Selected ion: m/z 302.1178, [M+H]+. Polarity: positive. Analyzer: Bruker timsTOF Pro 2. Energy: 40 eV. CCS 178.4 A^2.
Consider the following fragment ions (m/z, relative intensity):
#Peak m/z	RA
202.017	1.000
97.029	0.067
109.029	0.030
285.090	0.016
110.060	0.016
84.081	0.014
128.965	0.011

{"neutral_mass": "301.1096", "precursor_ion": "C12H20N3O4S+", "fragments": "202.017 C7H8NO4S+, 109.029 C6H5O2+", "formula": "C12H19N3O4S", "rdbe": "5", "groups": "amide; primary amine; sulfonamide; piperidine; furan", "name": "4-(3-aminopiperidine-1-carbonyl)-N,5-dimethylfuran-2-sulfonamide", "smiles": "c1(C)oc(S(=O)(=O)NC)cc1C(=O)N1CCCC(N)C1"}
